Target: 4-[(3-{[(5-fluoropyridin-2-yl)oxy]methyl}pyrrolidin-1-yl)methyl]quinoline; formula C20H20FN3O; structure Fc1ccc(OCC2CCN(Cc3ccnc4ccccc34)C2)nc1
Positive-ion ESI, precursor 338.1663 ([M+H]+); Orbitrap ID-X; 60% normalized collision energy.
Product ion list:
225.1392[2] = C15H17N2+
166.0663[9] = C9H9FNO+
144.0806[3] = C10H10N+
143.0727[3] = C10H9N+
142.0650[100] = C10H8N+
130.0649[62] = C9H8N+
115.0540[18]
114.0347[3] = C5H5FNO+
96.0804[48] = C6H10N+
94.0648[3] = C6H8N+
82.0648[4] = C5H8N+
81.0569[4] = C5H7N+
79.0538[3] = C6H7+
68.0491[3] = C4H6N+
67.0538[3] = C5H7+
53.0383[4] = C4H5+
